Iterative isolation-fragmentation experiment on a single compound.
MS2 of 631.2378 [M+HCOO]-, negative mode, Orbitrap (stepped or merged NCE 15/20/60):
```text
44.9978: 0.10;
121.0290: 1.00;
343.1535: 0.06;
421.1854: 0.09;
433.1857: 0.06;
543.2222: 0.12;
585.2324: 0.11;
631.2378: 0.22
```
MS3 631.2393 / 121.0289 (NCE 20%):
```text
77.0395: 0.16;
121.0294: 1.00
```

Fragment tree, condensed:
C32H39O13-, minus C25H34O11 gives C7H5O2-
formula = C31H38O11
name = Baccatin III
smiles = CC(=O)OC1C(=O)C2(C)C(O)CC3OCC3(OC(C)=O)C2C(OC(=O)c2ccccc2)C2(O)CC(O)C(C)=C1C2(C)C
